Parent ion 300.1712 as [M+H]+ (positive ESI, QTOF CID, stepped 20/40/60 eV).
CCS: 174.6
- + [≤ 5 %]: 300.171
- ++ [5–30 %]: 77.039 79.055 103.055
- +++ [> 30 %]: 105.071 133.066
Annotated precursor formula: C17H22N3O2+
Neutral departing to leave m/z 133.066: C8H13N3O
Diagnostic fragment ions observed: 77.039 = phenyl
Top-ranked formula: C17H21N3O2
Substructure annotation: amide; benzene ring; piperidine
What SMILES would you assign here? Cc1ccc(C)c(C(=O)N2CCC(c3nc(C)no3)CC2)c1
